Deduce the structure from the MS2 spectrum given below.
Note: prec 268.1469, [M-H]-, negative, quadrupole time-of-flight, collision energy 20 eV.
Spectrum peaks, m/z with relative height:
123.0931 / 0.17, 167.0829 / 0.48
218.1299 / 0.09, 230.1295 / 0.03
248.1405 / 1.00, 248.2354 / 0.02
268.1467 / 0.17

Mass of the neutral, [M-H]- basis: 268.1469 + 1.0073 = 269.1542 Da
Formula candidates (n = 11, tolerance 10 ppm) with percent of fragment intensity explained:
C13H20FN3O2 +0.8 ppm, 97%
C11H25FNO3P -5.3 ppm, 99%
C12H25ClFNO2 -6.0 ppm, 88%
Fragment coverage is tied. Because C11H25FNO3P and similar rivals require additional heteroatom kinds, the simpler C13H20FN3O2 is chosen (+0.8 ppm; RDBE 5).
Subformula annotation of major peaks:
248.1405 C13H18N3O2-, loss of hydrogen fluoride (FH)
230.1295 C13H16N3O-, loss of FH3O
218.1299 C12H16N3O-, loss of CH3FO
123.0931 C7H11N2-, loss of C6H8FNO2
Our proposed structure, CC(C)(C)c1cc(C(=O)N2CC(F)CC2CO)[nH]n1, matches the formula C13H20FN3O2.
